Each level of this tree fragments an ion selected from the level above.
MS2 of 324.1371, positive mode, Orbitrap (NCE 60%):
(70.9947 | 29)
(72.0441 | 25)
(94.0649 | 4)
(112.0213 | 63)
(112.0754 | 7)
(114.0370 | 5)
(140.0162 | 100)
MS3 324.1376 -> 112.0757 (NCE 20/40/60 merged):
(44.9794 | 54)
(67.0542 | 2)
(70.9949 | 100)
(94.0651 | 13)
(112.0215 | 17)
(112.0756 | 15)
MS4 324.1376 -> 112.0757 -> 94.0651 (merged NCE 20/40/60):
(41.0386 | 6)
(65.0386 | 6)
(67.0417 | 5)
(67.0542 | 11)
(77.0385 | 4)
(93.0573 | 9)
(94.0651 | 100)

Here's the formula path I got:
C15H22N3O3S+ -(C9H12N2O2S)-> C6H10NO+ -(H2O)-> C6H8N+
Adduct	[M+H]+
Formula	C15H21N3O3S
Smiles	C1C2OCCC2N(C(=O)c2sc(C)nc2C)C1C(=O)N(C)C
